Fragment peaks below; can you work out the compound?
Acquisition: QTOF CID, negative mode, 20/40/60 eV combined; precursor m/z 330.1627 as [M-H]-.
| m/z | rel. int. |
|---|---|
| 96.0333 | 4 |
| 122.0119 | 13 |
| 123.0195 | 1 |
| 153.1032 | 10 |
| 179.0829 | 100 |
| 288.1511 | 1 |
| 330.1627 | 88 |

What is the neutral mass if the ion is [M-H]-? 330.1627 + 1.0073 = 331.1700 Da.
formula_candidates=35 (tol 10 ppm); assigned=C18H22FN3O2; error=+1.1 ppm; rdbe=9
Explained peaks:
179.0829 C9H11N2O2-, loss of C9H10FN
153.1032 C8H13N2O-, loss of C10H8FNO
122.0119 C5H2N2O2-, loss of C13H19FN
96.0333 C4H4N2O-, loss of C14H17FNO
Bond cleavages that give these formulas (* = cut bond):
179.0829 *C(=O)Cc1cc(=O)n(CC(C)C)[nH]1
153.1032 *Cc1cc(=O)n(CC(C)C)[nH]1
122.0119 *C(=O)Cc1cc(=O)n(*)[nH]1
Compound: CC(C)Cn1[nH]c(CC(=O)N2CCc3ccc(F)cc3C2)cc1=O; Formula: C18H22FN3O2
